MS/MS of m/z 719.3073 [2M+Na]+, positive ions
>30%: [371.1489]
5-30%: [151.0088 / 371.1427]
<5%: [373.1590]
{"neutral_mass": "348.1586", "formula": "C20H20N4O2", "precursor_ion": "C40H40N8NaO4+", "rdbe": "13", "instrument": "Bruker timsTOF Pro 2", "collision_energy": "60 eV", "ccs": "253.2"}
